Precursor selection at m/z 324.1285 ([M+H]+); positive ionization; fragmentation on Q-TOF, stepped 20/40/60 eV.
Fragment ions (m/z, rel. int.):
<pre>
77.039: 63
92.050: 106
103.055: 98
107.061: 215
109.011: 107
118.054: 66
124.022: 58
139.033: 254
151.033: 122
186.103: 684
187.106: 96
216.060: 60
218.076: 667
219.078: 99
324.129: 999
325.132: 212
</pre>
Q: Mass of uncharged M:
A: 323.1205
Q: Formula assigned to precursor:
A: C17H18N5S+
Q: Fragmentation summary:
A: 218.076 C11H12N3S+, 186.103 C11H12N3+, 151.033 C7H7N2S+, 139.033 C6H7N2S+, 107.061 C6H7N2+
Q: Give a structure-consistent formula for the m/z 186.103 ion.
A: C11H12N3+
Q: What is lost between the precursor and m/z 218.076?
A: C6H6N2
Q: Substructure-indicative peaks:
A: 77.039 = phenyl
Q: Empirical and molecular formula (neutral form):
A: C17H17N5S
Q: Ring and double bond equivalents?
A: 12
Q: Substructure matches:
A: thioether; benzene ring; pyrimidine
Q: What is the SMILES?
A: CC(Sc1nc(C2CC2)n(-c2ccccc2)n1)c1ncccn1
